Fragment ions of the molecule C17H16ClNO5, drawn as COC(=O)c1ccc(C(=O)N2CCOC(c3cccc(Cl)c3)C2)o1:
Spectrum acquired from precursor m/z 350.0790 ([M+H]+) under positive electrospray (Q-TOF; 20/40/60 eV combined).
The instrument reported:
125.022  11 | 130.066  4 (C9H8N+) | 145.089  3 (C10H11N+) | 153.019  100 (C7H5O4+) | 175.032  4 | 180.058  19 (C10H11ClN+) | 196.061  6 (C9H10NO4+) | 197.046  22 (C9H9O5+) | 231.022  24 (C13H8ClO2+) | 318.053  7 (C16H13ClNO4+) | 332.068  3 (C17H15ClNO4+) | 350.079  32 (C17H17ClNO5+)
Ion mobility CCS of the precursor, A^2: 184.2
